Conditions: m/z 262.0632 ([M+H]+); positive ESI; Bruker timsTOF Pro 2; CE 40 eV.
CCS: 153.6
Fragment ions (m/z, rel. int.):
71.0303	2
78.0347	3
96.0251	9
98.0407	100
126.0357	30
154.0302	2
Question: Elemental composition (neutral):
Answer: C12H8FN3O3
Question: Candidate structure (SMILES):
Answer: O=c1ccc(F)cn1Cc1nc(-c2ccoc2)no1
